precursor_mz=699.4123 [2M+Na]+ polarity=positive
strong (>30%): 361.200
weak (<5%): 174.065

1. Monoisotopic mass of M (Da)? 338.2107
2. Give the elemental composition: C20H26N4O
3. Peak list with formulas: 361.200 C20H26N4NaO+, 174.065 C7H9N3NaO+
4. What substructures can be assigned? urea, benzene ring, pyrazole
5. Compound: 4-(3,5-dimethylphenyl)-N-[1-(propan-2-yl)-1H-pyrazol-3-yl]-1,2,3,6-tetrahydropyridine-1-carboxamide
6. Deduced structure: Cc1cc(C)cc(C2=CCN(C(=O)Nc3ccn(C(C)C)n3)CC2)c1
7. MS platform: Bruker timsTOF Pro 2
8. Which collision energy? 40 eV
9. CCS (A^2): 286.9
